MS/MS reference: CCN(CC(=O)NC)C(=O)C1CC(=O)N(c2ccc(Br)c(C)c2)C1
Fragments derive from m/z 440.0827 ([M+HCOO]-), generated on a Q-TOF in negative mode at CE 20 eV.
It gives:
M/Z|Abundance|assignment
115.0879|9|C5H11N2O-
140.0715|7|C7H10NO2-
152.0702|5|C8H10NO2-
183.9763|2|C7H7BrN-
209.0917|5|C10H13N2O3-
267.0134|2|C11H12BrN2O-
277.9826|37|C12H9BrNO2-
279.9961|3|C12H11BrNO2-
337.0553|8|C15H18BrN2O2-
394.0779|100|C17H21BrN3O3-
CCS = 198.0
